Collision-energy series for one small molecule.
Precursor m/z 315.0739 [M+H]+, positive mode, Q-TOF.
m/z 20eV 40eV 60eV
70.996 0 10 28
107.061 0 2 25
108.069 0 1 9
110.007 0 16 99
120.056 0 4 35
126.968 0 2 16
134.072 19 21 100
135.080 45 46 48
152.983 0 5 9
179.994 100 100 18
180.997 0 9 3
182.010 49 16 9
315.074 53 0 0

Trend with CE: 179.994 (C8H6NS2+) dominant early, 134.072 (C7H8N3+) dominant late.
Anyone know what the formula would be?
C15H14N4S2
Canonical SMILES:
C(c1csc(-c2ccsc2)n1)N1CCc2cncnc2C1
